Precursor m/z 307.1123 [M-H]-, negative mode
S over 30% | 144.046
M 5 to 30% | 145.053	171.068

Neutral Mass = 308.1195
Candidate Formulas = C15H20N2O3S (+0.4 ppm), C15H17FN2O4 (+7.6 ppm), C14H23Cl2FN2 (-8.6 ppm), C12H21ClF4O2 (+9.6 ppm); 42 CHNOPSFCl formulas within 10 ppm
Formula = C15H20N2O3S
Fragments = 171.068 C11H9NO-, 145.053 C9H7NO-, 144.046 C9H6NO-
Rdbe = 7
Name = N-(1-methanesulfinylpropan-2-yl)-2-(5-methoxy-1H-indol-3-yl)acetamide
Smiles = COc1ccc2[nH]cc(CC(=O)NC(C)CS(C)=O)c2c1
Instrument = Bruker timsTOF Pro 2
Collision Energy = 60 eV
Ccs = 191.6
